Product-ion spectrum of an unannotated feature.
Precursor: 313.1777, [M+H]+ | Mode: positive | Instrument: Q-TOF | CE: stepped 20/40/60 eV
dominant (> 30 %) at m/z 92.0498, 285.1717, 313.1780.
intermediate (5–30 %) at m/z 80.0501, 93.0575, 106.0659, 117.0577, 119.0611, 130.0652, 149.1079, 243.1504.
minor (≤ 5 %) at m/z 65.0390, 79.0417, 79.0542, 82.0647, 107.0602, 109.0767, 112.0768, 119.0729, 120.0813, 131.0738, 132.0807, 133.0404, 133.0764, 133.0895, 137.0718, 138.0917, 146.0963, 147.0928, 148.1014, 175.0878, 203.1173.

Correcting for [M+H]+, the parent compound comes out at 313.1777 - 1.0073 = 312.1704 Da.
31 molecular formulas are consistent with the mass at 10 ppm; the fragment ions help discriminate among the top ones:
C16H20N6O +1.8 ppm, 100%
C13H21FN6O2 -1.9 ppm, 100%
C14H25N4O2P -3.5 ppm, 100%
Result: C16H20N6O (+1.8 ppm, RDBE 10). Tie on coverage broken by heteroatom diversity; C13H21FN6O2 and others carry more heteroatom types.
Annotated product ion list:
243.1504 C15H19N2O+, loss of CH2N4
149.1079 C9H13N2+, loss of C7H8N4O
130.0652 C9H8N+, loss of C7H13N5O
119.0611 C7H7N2+, loss of C9H14N4O
117.0577 C8H7N+, loss of C8H14N5O
106.0659 C7H8N+, loss of C9H13N5O
93.0575 C6H7N+, loss of C10H14N5O
92.0498 C6H6N+, loss of C10H15N5O
80.0501 C5H6N+, loss of C11H15N5O
Substructures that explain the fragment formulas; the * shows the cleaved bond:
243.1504 *CCC(CC*)C(=O)N(Cc1ccncc1)C1CC1
149.1079 *N(Cc1ccncc1)C1CC1
93.0575 *Cc1ccncc1
92.0498 *Cc1ccncc1
All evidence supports C16H20N6O with the connectivity O=C(C1CCc2nnnn2CC1)N(Cc1ccncc1)C1CC1.
